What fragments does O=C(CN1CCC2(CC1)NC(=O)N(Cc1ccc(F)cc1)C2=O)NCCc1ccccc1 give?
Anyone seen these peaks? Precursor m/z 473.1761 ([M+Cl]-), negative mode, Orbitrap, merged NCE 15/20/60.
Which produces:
STRONG | 437.1993 [C24H26FN4O3-],473.1757
MEDIUM | 41.9980 [CNO-],288.1143,290.1298,231.0929,333.1358,58.0292 [C2H4NO-],260.0827
WEAK | 243.1494 [C15H19N2O-]
